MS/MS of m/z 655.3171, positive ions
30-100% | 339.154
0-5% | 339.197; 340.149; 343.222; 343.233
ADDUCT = [2M+Na]+
FORMULA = C15H20N6O2
RDBE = 9
INSTRUMENT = Bruker timsTOF Pro 2
COLLISION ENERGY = 20 eV
CCS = 256.1
